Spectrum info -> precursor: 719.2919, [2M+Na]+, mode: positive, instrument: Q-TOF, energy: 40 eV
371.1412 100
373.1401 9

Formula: C18H24N2O3S
